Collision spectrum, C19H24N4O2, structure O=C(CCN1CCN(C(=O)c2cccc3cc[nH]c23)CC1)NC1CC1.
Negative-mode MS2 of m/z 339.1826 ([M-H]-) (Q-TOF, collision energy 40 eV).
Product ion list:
tall (above 30% of base peak)	228.1142 [C13H14N3O-]
medium (5-30%)	116.0511 [C8H6N-] / 141.0461 [C9H5N2-] / 159.0566 [C9H7N2O-] / 173.0712 [C10H9N2O-]
short (below 5%)	144.0452 [C9H6NO-] / 185.0711 [C11H9N2O-]
